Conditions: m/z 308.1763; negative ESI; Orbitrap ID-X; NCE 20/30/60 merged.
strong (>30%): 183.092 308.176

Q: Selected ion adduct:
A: [M-H]-
Q: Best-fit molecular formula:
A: C19H23N3O
Q: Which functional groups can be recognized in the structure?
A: aniline nitrogen, urea, benzene ring
Q: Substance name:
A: N-(4-anilinophenyl)-N'-cyclohexylurea
Q: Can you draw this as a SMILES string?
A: O=C(Nc1ccc(Nc2ccccc2)cc1)NC1CCCCC1
